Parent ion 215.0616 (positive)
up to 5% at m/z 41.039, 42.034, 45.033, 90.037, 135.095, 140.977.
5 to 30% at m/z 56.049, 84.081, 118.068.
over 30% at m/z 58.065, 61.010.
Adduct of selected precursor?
[M+H]+
Formulas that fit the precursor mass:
C6H15ClN2O2S (+0.2 ppm), C12H7FN2O (+0.4 ppm), C5H15N2O3PS (+1.0 ppm), C14H11Cl (-2.8 ppm), C9H8F2N2O2 (-5.0 ppm); 6 CHNOPSFCl formulas within 5 ppm
Identify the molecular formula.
C5H15N2O3PS
Give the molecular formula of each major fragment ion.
84.081 C5H10N+; 61.010 C2H5S+; 58.065 C3H8N+
Based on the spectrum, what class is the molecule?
Organothiophosphorus compounds
What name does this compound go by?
amifostine
Propose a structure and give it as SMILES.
OP(=O)(O)SCCNCCCN
Instrument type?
Orbitrap ID-X
Energy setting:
60% (normalized)
